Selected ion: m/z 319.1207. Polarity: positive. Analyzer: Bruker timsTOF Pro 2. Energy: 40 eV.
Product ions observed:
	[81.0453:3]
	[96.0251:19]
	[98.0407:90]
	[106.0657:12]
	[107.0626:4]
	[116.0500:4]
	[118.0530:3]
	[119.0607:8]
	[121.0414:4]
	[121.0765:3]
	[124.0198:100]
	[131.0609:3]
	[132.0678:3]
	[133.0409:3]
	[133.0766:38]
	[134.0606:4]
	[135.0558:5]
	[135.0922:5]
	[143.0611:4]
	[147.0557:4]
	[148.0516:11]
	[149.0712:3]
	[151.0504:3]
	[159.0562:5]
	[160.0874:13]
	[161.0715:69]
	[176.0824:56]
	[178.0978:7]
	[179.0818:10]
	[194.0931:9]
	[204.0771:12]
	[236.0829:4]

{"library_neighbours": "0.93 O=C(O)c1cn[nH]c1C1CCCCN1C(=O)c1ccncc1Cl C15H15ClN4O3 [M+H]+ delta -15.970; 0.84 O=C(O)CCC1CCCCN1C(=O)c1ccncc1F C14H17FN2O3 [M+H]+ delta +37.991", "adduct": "[M+H]+", "candidate_formulas": "C8H21ClFN6O2P (-0.6 ppm), C9H23ClN4O4S (+1.8 ppm), C15H15FN4O3 (+1.9 ppm), C14H20ClFN2O3 (-3.9 ppm); 60 CHNOPSFCl formulas within 10 ppm", "formula": "C15H15FN4O3", "fragments": "161.0715 C9H9N2O+, 124.0198 C6H3FNO+, 98.0407 C5H5FN+", "smiles": "O=C(O)c1cn[nH]c1C1CCCCN1C(=O)c1ccncc1F"}
